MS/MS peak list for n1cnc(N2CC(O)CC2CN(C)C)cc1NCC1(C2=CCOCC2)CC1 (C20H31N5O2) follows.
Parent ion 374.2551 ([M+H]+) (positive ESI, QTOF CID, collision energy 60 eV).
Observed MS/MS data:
masses: [193.109, 166.098, 205.109, 299.188, 135.067, 175.098, 148.087, 91.055, 79.055, 231.125, 177.090, 123.067, 77.039, 82.066, 149.082, 81.045]
heights: [100, 58, 23, 16, 10, 10, 8, 7, 7, 6, 5, 5, 4, 4, 4, 3]
